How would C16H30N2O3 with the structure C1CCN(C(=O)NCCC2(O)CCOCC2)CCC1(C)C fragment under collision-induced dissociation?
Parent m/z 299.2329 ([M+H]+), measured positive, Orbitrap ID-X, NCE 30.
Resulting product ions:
strong (>30%): 154.1225 [C9H16NO+]
medium (5-30%): 281.2226 [C16H29N2O2+] 183.1492 [C10H19N2O+] 171.1492 [C9H19N2O+]
weak (<5%): 263.2116 [C16H27N2O+] 128.1432 [C8H18N+] 251.2117 [C15H27N2O+]
